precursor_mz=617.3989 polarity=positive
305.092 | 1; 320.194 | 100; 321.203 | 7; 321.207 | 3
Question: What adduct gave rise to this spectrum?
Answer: [2M+Na]+
Question: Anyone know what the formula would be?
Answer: C15H27N3O3
Question: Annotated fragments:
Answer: 320.194 C15H27N3NaO3+
Question: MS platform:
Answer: Bruker timsTOF Pro 2
Question: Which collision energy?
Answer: 20 eV
Question: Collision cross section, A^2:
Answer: 240.2
